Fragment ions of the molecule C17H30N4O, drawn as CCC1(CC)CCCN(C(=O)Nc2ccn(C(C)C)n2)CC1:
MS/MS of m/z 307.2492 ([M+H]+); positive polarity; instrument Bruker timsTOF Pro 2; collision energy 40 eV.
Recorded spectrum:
```text
#1 [82.0407,2] "C3H4N3+"
#2 [83.0860,6] "C6H11+"
#3 [97.1015,5] "C7H13+"
#4 [110.0352,88] "C4H4N3O+"
#5 [126.0918,2]
#6 [126.1281,2] "C8H16N+"
#7 [152.0825,40] "C7H10N3O+"
#8 [156.1754,100] "C10H22N+"
#9 [182.1542,2] "C11H20NO+"
#10 [307.2502,3] "C17H31N4O+"
```
